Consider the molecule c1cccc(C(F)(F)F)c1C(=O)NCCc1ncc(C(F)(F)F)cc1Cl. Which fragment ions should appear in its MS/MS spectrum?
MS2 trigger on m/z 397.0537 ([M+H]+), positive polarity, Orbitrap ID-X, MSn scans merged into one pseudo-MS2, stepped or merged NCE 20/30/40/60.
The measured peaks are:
INTENSE: 208.0135	145.0259	173.0208
MODERATE: 172.0369	113.0396	75.0229	152.0305	130.0287	123.0352	164.0317	170.0412	125.0196	397.0532	190.0474	130.0399
FAINT: 150.0349
